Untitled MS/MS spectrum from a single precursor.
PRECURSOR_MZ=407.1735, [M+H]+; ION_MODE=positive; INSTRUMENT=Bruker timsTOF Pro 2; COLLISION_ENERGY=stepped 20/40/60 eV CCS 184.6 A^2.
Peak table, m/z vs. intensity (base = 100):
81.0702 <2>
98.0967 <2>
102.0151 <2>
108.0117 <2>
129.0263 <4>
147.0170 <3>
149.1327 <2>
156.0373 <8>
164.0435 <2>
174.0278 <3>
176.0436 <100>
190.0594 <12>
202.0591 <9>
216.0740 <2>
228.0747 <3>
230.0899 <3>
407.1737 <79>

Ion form [M+H]+; neutral M computed as 407.1735 - 1.0073 = 406.1662.
Mass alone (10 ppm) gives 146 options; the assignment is C17H25F3N4O2S, error +2.9 ppm, RDBE 6.
Top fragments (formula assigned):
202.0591 C8H7F3N3+, loss of C9H19NO2S
190.0594 C7H7F3N3+, loss of C10H19NO2S
176.0436 C6H5F3N3+, loss of C11H21NO2S
156.0373 C6H4F2N3+, loss of C11H22FNO2S
147.0170 C5H2F3N2+, loss of C12H24N2O2S
129.0263 C5H3F2N2+, loss of C12H23FN2O2S
Substructure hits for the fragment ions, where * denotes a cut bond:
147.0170 *c1nccc(C(F)(F)F)n1
Note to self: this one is CS(=O)(=O)N1CCCCCC1C1CCN(c2nccc(C(F)(F)F)n2)CC1, C17H25F3N4O2S.
